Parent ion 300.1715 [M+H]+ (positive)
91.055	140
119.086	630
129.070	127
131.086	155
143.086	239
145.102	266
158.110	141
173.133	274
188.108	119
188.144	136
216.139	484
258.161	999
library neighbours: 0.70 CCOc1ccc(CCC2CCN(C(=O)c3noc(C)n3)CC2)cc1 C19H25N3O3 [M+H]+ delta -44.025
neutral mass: 299.1634
formula: C17H21N3O2
fragments: 258.161 C15H20N3O+, 216.139 C14H18NO+, 173.133 C13H17+, 145.102 C11H13+, 119.086 C9H11+
diagnostic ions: 91.055 = benzyl/tropylium
smiles: Cc1cc(C)cc(C2CCN(C(=O)c3noc(C)n3)CC2)c1
instrument: Bruker timsTOF Pro 2
collision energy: 20/40/60 eV combined
ccs: 176.9
